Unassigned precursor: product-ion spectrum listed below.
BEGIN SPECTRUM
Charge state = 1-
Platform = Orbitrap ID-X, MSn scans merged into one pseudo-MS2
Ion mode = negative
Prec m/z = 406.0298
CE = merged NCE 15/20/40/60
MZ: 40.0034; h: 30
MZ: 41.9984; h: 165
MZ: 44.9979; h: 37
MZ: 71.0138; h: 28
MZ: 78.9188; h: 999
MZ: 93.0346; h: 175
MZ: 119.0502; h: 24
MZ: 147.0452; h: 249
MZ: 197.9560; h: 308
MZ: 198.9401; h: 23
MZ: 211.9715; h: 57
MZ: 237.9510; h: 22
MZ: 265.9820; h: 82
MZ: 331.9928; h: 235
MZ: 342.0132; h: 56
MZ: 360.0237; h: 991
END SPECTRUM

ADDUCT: [M+HCOO]-
NEUTRAL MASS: 361.0314
PRECURSOR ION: C18H17BrNO5-
FRAGMENTS: 360.0237 C17H15BrNO3-, 197.9560 C7H5BrNO-, 78.9188 Br-
NEUTRAL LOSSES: CH2O2 (formic acid from the adduct) to 360.0237
DIAGNOSTIC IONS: 78.9188 = bromide, 41.9984 = cyanate
FORMULA: C17H16BrNO3
RDBE: 10
GROUPS: amide, alcohol, benzene ring, aryl bromide
SMILES: O=C(NCC1(O)CCOc2ccccc21)c1cccc(Br)c1
